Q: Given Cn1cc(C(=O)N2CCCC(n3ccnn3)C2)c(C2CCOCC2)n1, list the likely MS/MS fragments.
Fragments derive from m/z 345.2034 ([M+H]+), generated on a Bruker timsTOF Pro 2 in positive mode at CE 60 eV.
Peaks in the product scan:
77.040; 32
79.055; 34
80.050; 31 "C5H6N+"
94.066; 31 "C6H8N+"
95.061; 49 "C5H7N2+"
106.066; 81 "C7H8N+"
108.045; 12 "C6H6NO+"
109.077; 16 "C6H9N2+"
120.082; 16 "C8H10N+"
121.077; 64 "C7H9N2+"
123.056; 100 "C6H7N2O+"
123.093; 13 "C7H11N2+"
131.061; 22 "C8H7N2+"
132.069; 70 "C8H8N2+"
137.072; 10 "C7H9N2O+"
137.108; 31 "C8H13N2+"
146.085; 14 "C9H10N2+"
147.092; 92 "C9H11N2+"
149.072; 72 "C8H9N2O+"
165.104; 18 "C9H13N2O+"
